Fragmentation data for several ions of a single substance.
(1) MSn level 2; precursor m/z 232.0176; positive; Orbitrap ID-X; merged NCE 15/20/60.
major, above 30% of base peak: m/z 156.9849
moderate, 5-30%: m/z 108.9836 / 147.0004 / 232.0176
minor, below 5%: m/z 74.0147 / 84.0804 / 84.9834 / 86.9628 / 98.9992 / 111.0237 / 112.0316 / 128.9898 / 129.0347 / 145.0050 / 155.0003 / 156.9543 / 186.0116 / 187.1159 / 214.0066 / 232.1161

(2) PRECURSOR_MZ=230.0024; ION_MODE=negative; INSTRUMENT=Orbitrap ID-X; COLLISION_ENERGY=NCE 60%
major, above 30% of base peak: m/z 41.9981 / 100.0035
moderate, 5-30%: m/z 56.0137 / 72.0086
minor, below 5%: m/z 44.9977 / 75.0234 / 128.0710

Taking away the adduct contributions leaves 231.0103 from 232.0176 as [M+H]+; 231.0097 from 230.0024 as [M-H]-.
{"formula": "C9H7ClFNO3", "fragments": "from the [M+H]+ precursor, 214.0066 C9H6ClFNO2+, 186.0116 C8H6ClFNO+, 156.9849 C7H3ClFO+, 128.9898 C6H3ClF+, 108.9836 C6H2Cl+", "smiles": "OC(=O)CNC(=O)c1c(F)cccc1Cl"}
